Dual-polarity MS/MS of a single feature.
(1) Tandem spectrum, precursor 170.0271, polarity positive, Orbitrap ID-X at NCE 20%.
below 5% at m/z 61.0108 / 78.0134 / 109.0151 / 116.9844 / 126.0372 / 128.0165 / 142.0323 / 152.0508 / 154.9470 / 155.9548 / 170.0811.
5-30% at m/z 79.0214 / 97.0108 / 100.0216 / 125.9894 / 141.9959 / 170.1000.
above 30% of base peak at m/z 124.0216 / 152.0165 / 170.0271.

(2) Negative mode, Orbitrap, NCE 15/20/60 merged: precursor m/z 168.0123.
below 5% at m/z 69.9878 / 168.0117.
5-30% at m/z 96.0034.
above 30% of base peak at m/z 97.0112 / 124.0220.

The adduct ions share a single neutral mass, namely 169.0198 from 170.0271 as [M+H]+, 169.0196 from 168.0123 as [M-H]-.
Formula	C7H7NO2S
Fragments	from the [M-H]- precursor, 124.0220 C6H6NS-; 96.0034 C5H4S-
Smiles	O=C(O)c1scnc1C1CC1
